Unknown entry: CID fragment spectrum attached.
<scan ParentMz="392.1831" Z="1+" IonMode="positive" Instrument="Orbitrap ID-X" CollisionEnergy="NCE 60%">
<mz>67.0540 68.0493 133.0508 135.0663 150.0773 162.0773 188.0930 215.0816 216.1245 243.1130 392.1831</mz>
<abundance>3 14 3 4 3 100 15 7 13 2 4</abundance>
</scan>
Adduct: [M+H]+
Formula: C20H21N7O2
Smiles: Cn1cnc2ncnc(N3CCC(N4CC(=O)N(c5ccccc5)C4=O)CC3)c21
